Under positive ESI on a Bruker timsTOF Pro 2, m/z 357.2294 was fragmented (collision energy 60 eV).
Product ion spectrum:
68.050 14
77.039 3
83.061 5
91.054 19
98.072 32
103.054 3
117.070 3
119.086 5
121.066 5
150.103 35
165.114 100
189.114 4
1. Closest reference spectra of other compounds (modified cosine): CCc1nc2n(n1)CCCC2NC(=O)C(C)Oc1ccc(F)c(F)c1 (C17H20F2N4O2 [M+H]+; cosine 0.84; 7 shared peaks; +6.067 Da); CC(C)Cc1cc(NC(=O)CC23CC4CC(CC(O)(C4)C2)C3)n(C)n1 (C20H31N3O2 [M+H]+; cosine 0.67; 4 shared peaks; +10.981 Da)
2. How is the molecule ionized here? [M+H]+
3. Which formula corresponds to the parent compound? C20H28N4O2
4. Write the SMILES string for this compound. CCc1nc2n(n1)CCCC2NC(=O)C(C)Oc1cccc(C(C)C)c1
